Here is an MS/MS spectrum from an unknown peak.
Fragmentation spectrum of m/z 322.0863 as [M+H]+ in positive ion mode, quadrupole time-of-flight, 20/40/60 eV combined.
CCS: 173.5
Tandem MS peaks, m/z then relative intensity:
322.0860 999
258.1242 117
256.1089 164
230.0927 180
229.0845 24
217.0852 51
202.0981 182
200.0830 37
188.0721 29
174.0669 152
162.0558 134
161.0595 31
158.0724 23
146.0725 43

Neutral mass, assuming [M+H]+: 322.0863 - 1.0073 = 321.0790 Da.
Against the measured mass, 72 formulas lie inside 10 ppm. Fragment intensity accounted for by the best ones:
C14H15N3O4S +2.2 ppm, 100%
C12H20NO5PS -3.0 ppm, 98%
C10H19F3NO3PS +4.6 ppm, 97%
Parsimony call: C14H15N3O4S (+2.2 ppm, RDBE 9) beats C12H20NO5PS, which covers the fragments equally but needs more heteroatom kinds.
Main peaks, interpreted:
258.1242 C14H16N3O2+, loss of sulfur dioxide (O2S)
256.1089 C14H14N3O2+, loss of H2O2S
230.0927 C12H12N3O2+, loss of C2H4O2S
202.0981 C11H12N3O+, loss of C3H4O3S
200.0830 C11H10N3O+, loss of C3H6O3S
174.0669 C9H8N3O+, loss of C5H8O3S
146.0725 C8H8N3+, loss of C6H8O4S
Confirmed: O=S1(=O)CCc2nnc(-c3ccc4c(c3)OCCO4)n2CC1 (C14H15N3O4S).
